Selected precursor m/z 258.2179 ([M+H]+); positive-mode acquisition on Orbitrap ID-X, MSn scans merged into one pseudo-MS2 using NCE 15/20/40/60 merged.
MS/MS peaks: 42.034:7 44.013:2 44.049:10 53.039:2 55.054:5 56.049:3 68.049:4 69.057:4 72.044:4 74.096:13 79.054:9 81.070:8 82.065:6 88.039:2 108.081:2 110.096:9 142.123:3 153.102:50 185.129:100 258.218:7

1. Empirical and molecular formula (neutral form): C13H27N3O2
2. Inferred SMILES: CCN(CC)C(=O)NCC1(COC)CCNCC1
